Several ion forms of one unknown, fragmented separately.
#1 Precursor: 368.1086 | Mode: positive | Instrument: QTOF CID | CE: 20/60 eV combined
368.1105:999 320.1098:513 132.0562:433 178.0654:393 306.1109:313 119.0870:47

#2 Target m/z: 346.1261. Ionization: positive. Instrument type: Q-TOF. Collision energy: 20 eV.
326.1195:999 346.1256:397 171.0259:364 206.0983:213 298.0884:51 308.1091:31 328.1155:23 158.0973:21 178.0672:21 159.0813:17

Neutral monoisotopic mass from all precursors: 345.1194 from 368.1086 as [M+Na]+; 345.1188 from 346.1261 as [M+H]+.
From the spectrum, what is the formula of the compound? C19H17F2NO3
List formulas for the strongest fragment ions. from the [M+H]+ precursor, 326.1195 C19H17FNO3+; 298.0884 C17H13FNO3+; 171.0259 C8H5F2O2+
Molecular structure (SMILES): FC(F)Oc1ccccc1C(=O)N1CCC2(C1)OCc1ccccc12
